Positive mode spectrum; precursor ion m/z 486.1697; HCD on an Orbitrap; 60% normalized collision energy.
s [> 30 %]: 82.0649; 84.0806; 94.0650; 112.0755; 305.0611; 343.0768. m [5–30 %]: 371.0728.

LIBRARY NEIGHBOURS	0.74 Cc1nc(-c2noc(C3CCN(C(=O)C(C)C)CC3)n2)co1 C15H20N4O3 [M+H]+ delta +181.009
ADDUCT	[M+H]+
NEUTRAL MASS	485.1630
CANDIDATE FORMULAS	C18H32ClF4NO5S (-0.3 ppm), C24H25ClFN5O3 (-1.2 ppm), C17H30ClF5N3O3P (-1.9 ppm), C22H32NO7PS (-2.7 ppm), C21H26ClF2N5O4 (-3.5 ppm); 155 CHNOPSFCl formulas within 5 ppm
FORMULA	C24H25ClFN5O3
FRAGMENTS	112.0755 C6H10NO+, 94.0650 C6H8N+, 84.0806 C5H10N+, 82.0649 C5H8N+
CLASS	Diazanaphthalenes / Benzodiazines
SMILES	CN(C)CC=CC(=O)Nc1cc2c(Nc3ccc(F)c(Cl)c3)ncnc2cc1OC1CCOC1
NAME	Afatinib
